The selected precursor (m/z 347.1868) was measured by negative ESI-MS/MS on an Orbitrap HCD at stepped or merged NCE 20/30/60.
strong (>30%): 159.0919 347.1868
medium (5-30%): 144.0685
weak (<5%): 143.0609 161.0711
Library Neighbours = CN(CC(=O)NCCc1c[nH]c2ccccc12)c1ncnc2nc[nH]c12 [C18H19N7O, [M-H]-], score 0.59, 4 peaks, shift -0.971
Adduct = [M-H]-
Formula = C21H24N4O
Groups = urea; benzene ring; imidazole
Smiles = Cc1ccc(NC(=O)N2CC(n3c(C(C)C)nc4ccccc43)C2)cc1
